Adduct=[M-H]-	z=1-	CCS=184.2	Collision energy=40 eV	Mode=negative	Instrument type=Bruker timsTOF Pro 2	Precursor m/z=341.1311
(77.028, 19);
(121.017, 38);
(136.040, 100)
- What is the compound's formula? C19H19FN2O3
- Identify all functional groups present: ester, amide, methoxy, benzene ring, pyridine, aryl fluoride
- Connectivity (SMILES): COC(=O)c1cc(C(=O)NC2CCCC2c2ccc(F)cc2)ccn1
